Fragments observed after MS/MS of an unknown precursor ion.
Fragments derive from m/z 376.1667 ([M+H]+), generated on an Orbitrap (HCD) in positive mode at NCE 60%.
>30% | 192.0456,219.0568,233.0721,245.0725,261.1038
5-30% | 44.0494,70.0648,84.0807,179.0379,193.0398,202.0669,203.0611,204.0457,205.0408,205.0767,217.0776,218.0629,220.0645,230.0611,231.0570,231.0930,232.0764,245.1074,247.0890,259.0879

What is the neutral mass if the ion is [M+H]+? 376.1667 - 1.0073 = 375.1594 Da.
At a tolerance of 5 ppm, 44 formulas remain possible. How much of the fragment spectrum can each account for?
C19H22FN3O4 0.0 ppm, 92%
C13H30ClN3O5S -0.1 ppm, 89%
C10H24F2N7O4P -0.3 ppm, 92%
C15H21N9OS +1.2 ppm, 87%
C13H26N7O2PS -3.2 ppm, 91%
Tied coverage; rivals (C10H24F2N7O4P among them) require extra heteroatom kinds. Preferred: C19H22FN3O4, 0.0 ppm, RDBE 10.
Reading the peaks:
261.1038 C14H14FN2O2+, loss of C5H9NO2
259.0879 C14H12FN2O2+, loss of C5H11NO2
245.0725 C13H10FN2O2+, loss of C6H13NO2
233.0721 C12H10FN2O2+, loss of C7H13NO2
220.0645 C11H9FN2O2+, loss of C8H14NO2
219.0568 C11H8FN2O2+, loss of C8H15NO2
192.0456 C10H7FNO2+, loss of C9H16N2O2
On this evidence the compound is Gatifloxacin (C19H22FN3O4), SMILES c1c(C(=O)O)c(=O)c2cc(F)c(N3CCNC(C)C3)c(OC)c2n1C1CC1.
What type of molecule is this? Quinoline carboxylic acids
